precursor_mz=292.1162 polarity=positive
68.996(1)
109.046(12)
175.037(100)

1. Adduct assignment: [M+H]+
2. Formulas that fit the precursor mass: C13H16F3NO3 (+2.4 ppm), C7H19ClFN5O4 (-7.0 ppm), C10H17N3O7 (+7.8 ppm), C8H17N7O3S (-8.4 ppm); 30 CHNOPSFCl formulas within 10 ppm
3. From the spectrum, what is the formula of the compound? C13H16F3NO3
4. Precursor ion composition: C13H17F3NO3+
5. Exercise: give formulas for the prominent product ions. 175.037 C8H6F3O+
6. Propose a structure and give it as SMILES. CN(Cc1ccc(OC(F)(F)F)cc1)C1COCC1O
7. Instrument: Bruker timsTOF Pro 2
8. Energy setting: 40 eV
9. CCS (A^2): 164.8
